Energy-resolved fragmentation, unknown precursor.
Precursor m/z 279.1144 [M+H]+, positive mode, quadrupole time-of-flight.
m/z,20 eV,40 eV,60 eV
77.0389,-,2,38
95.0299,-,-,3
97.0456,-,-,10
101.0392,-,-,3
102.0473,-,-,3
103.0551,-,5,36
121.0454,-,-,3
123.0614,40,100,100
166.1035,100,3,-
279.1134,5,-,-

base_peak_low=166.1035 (C10H13FN+); base_peak_high=123.0614 (C8H8F+)
{"fragments": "166.1035 C10H13FN+, 123.0614 C8H8F+, 77.0389 C6H5+", "formula": "C14H15FN2O3", "name": "2-({[(2-fluoro-5-methylphenyl)methyl](methyl)amino}methyl)-1,3-oxazole-4-carboxylic acid", "smiles": "Fc1ccc(C)cc1CN(C)Cc1nc(C(=O)O)co1"}
